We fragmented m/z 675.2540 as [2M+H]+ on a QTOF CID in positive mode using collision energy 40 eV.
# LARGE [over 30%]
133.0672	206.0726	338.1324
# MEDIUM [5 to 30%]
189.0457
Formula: C19H16FN3O2
Precursor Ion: C38H33F2N6O4+
Smiles: O=C(NC1CCc2ccc(O)cc21)c1c[nH]nc1-c1ccccc1F
